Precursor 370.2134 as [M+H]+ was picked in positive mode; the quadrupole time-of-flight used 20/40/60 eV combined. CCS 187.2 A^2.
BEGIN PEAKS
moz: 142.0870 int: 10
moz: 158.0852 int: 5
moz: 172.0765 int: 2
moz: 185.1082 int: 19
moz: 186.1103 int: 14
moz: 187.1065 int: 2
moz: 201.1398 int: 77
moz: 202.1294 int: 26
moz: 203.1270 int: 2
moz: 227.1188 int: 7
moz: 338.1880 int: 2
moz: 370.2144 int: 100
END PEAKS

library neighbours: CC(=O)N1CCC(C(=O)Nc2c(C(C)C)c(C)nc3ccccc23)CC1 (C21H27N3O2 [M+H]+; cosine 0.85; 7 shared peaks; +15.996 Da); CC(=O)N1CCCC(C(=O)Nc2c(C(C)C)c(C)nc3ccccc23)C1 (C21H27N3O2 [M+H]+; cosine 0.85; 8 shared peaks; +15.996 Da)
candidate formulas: C12H29FN7O3P (+2.1 ppm), C19H32NO4P (-2.1 ppm), C21H27N3O3 (+2.4 ppm), C16H36ClN3S2 (+6.0 ppm), C14H24FN9O2 (+6.6 ppm); 44 CHNOPSFCl formulas within 10 ppm
formula: C21H27N3O3
precursor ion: C21H28N3O3+
fragments: 227.1188 C14H15N2O+, 201.1398 C13H17N2+, 185.1082 C12H13N2+, 158.0852 C10H10N2+, 142.0870 C7H12NO2+
smiles: c1ccc2nc(C)c(C(C)C)c(NC(=O)C3CCCN(C(=O)OC)C3)c2c1
